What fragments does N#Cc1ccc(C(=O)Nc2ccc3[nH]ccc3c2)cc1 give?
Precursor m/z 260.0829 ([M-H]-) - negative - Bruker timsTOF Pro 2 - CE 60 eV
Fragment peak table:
TALL [above 30% of base peak] at m/z 102.035.
MEDIUM [5-30%] at m/z 114.034	129.046	157.041.
